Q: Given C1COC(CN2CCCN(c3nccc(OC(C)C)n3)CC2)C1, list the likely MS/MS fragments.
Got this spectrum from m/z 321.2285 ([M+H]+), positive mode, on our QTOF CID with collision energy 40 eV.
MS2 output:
Large: 152.0824 [C7H10N3O+]
Medium: 98.0969 [C6H12N+] 124.0510 [C5H6N3O+] 140.0821 140.1075 [C8H14NO+] 142.1232 [C8H16NO+] 178.0981 [C9H12N3O+] 180.1138 [C9H14N3O+]
Small: 85.0649 [C5H9O+] 95.0243 [C4H3N2O+] 150.0671 [C7H8N3O+] 194.1292 [C10H16N3O+]
